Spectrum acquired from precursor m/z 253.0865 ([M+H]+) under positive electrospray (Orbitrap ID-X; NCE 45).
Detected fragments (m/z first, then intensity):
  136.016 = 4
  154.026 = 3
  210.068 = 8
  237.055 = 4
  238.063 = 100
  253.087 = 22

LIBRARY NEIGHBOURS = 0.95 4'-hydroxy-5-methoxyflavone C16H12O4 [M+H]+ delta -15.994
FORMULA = C16H12O3
NAME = 5-Methoxyflavone
SMILES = COc1cccc2oc(-c3ccccc3)cc(=O)c12
